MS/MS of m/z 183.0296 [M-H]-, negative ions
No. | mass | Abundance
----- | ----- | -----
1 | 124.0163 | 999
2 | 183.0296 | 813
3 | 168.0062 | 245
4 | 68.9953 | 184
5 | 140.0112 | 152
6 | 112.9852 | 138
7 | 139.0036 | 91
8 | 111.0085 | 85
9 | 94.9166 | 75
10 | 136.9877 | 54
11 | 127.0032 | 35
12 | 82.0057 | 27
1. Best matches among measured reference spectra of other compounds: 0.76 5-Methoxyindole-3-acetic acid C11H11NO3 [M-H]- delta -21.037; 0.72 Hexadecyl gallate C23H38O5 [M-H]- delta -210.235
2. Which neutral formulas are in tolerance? C6H10F2O2S (-0.4 ppm), C8H8O5 (-1.6 ppm)
3. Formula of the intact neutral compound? C8H8O5
4. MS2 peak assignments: 168.0062 C7H4O5-, 140.0112 C6H4O4-, 139.0036 C6H3O4-, 124.0163 C6H4O3-
5. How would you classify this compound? Benzene and substituted derivatives / Benzoic acids and derivatives
6. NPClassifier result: Shikimates and Phenylpropanoids / Phenolic acids (C6-C1) / Simple phenolic acids
7. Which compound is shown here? Methyl gallate
8. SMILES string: COC(=O)c1cc(O)c(O)c(O)c1
9. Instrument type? Orbitrap ID-X
10. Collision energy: NCE 30
